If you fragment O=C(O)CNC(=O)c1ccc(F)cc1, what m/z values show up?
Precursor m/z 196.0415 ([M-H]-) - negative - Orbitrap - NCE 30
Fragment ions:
93.0342 56
95.0299 999
139.0199 44
150.0359 30
152.0515 225
196.0414 32
